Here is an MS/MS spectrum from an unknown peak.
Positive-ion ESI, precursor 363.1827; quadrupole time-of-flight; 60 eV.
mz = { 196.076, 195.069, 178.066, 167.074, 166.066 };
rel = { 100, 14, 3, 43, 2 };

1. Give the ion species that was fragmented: [M+H]+
2. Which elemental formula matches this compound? C21H22N4O2
3. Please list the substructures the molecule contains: amide; aniline nitrogen; benzene ring; morpholine; pyrazole
4. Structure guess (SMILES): O1CCN(C(=O)c2ccccc2Nc2ccccc2)CC1Cn1cccn1
